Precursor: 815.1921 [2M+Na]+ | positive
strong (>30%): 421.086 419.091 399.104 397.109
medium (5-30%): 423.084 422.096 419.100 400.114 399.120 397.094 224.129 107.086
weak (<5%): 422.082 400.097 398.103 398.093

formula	C19H22Cl2N2O3
smiles	O=C(C1CC(=O)N(c2cc(Cl)cc(Cl)c2)C1)N1CC(C2CCOCC2)C1
instrument	Bruker timsTOF Pro 2
collision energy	20/40/60 eV combined
ccs	282.1
